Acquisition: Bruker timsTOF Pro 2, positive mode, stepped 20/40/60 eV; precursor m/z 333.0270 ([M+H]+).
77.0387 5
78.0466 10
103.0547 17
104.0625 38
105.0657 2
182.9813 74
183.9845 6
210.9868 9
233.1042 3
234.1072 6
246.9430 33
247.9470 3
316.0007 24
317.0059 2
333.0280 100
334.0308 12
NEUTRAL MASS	332.0194
FORMULA	C12H17BrN2O2S
FRAGMENTS	316.0007 C12H15BrNO2S+; 246.9430 C8H8BrO2S+; 182.9813 C8H8Br+; 104.0625 C8H8+; 103.0547 C8H7+; 77.0387 C6H5+
NAME	(3R)-1-(4-bromo-2,5-dimethylbenzenesulfonyl)pyrrolidin-3-amine
SMILES	Cc1cc(S(=O)(=O)N2CCC(N)C2)c(C)cc1Br
